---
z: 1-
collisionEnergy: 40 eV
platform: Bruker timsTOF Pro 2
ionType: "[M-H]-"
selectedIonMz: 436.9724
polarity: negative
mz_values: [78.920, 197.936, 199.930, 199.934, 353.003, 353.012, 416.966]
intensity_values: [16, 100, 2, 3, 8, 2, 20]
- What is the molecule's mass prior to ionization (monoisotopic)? 437.9798
- Report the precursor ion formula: C16H11BrFN4O3S-
- List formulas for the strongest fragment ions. 416.966 C16H10BrN4O3S-, 197.936 C7H2BrFN-, 78.920 Br-
- Propose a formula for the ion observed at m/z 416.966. C16H10BrN4O3S-
- So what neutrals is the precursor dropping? FH (hydrogen fluoride) to 416.966
- Key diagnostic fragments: 78.920 = bromide
- Provide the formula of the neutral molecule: C16H12BrFN4O3S
- What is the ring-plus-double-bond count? 12
- Functional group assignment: aniline nitrogen, nitrile, sulfonamide, benzene ring, furan, pyrazole, aryl fluoride
- Can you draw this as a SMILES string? Cc1ccc(-c2n[nH]c(NS(=O)(=O)c3cc(Br)c(C#N)cc3F)c2C)o1
